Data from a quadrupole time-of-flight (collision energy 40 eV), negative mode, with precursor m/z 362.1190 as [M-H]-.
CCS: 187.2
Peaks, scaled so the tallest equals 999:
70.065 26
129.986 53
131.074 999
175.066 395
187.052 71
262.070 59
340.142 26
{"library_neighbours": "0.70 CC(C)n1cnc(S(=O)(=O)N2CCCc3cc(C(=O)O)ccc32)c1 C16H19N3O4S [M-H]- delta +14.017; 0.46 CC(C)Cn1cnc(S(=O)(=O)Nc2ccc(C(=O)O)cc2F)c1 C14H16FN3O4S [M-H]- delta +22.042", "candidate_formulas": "C17H21N3O4S (+2.8 ppm), C10H18FN9O3S (+7.0 ppm), C23H16F3N (+7.7 ppm), C11H26ClN3O6S (+8.8 ppm), C13H23ClN5O3P (+9.8 ppm); 94 CHNOPSFCl formulas within 10 ppm", "formula": "C17H21N3O4S", "precursor_ion": "C17H20N3O4S-", "fragments": "131.074 C9H9N-", "smiles": "C1CCN(S(=O)(=O)c2cn(CC(C)C)cn2)c2ccc(C(=O)O)cc21", "name": "1-{[1-(2-methylpropyl)-1H-imidazol-4-yl]sulfonyl}-1,2,3,4-tetrahydroquinoline-6-carboxylic acid"}
